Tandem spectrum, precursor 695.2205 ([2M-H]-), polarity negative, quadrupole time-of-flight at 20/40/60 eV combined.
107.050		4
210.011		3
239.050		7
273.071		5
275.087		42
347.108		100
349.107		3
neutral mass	348.1144
formula	C17H20N2O4S
smiles	Cc1cccc(OC(C)C(=O)NCc2cccc(S(N)(=O)=O)c2)c1
